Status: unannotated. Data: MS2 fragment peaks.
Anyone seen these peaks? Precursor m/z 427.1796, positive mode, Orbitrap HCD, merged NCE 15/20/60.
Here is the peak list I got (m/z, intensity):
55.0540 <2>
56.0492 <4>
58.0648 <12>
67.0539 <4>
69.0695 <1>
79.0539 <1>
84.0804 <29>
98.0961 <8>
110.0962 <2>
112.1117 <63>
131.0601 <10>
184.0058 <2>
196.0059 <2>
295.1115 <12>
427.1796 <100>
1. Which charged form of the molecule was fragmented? [M+H]+
2. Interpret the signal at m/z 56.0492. C3H6N+
3. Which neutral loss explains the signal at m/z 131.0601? C14H20N2O3S
4. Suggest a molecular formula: C22H26N4O3S
5. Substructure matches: tertiary amine; sulfonamide; benzene ring; pyrrolidine
6. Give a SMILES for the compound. CCN1CCCC1CNS(=O)(=O)c1ccccc1-c1nc(-c2ccc(C)cc2)no1
7. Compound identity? N-[(1-ETHYLPYRROLIDIN-2-YL)METHYL]-2-[3-(4-METHYLPHENYL)-1,2,4-OXADIAZOL-5-YL]BENZENE-1-SULFONAMIDE
